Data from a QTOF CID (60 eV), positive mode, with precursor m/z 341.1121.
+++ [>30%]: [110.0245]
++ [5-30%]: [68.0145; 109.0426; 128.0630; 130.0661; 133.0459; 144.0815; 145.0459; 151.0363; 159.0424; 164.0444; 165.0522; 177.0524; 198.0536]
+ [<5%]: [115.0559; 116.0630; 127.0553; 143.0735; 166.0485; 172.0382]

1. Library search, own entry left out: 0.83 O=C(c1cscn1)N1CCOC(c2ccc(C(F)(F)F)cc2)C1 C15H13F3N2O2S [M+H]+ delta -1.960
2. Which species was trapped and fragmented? [M+H]+
3. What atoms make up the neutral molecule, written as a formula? C16H15F3N2O3
4. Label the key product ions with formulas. 198.0536 C10H7F3N+, 177.0524 C8H8F3O+, 159.0424 C8H6F3+
5. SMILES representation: Cc1ocnc1C(=O)N1CCOC(c2ccc(C(F)(F)F)cc2)C1
